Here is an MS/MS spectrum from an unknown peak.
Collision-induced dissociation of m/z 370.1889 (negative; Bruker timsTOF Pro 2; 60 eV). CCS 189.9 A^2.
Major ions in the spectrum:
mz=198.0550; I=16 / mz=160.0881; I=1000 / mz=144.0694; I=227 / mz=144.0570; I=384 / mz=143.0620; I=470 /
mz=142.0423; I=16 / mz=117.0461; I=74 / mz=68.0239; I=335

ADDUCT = [M+HCOO]-
NEUTRAL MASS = 325.1903
PRECURSOR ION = C19H24N5O3-
FRAGMENTS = 160.0881 C9H10N3-, 144.0694 C9H8N2-, 144.0570 C8H6N3-, 143.0620 C9H7N2-, 68.0239 C2H2N3-
FORMULA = C18H23N5O
RDBE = 10
GROUPS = urea; benzene ring
SMILES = CC(NC(=O)NC(C1CC1)C1CC1)c1cccc(-n2cncn2)c1
